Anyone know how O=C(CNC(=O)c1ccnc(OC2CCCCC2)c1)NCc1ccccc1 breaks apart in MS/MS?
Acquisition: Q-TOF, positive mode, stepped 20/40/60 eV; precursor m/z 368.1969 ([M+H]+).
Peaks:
{91.0546: 100 [C7H7+], 94.0290: 6 [C5H4NO+], 95.0367: 4 [C5H5NO+], 108.0813: 25 [C7H10N+], 122.0242: 31 [C6H4NO2+], 151.0509: 26 [C7H7N2O2+], 179.0460: 13 [C8H7N2O3+], 269.0943: 3, 286.1198: 73 [C15H16N3O3+]}
Collision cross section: 206.0
